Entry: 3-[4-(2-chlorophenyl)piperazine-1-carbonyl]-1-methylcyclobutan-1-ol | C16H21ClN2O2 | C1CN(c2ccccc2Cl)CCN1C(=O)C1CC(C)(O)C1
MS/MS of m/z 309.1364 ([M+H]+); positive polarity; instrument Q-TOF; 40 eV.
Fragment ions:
#m/e	I	annotation
65.0396	6	C5H5+
67.0551	31	C5H7+
95.0499	56	C6H7O+
118.0659	3	C8H8N+
119.0736	8	C8H9N+
138.0117	2	C7H5ClN+
140.0268	3	C7H7ClN+
154.0424	58	C8H9ClN+
166.0434	3	C9H9ClN+
195.0687	7	C10H12ClN2+
197.0846	100	C10H14ClN2+
223.0642	3	C11H12ClN2O+
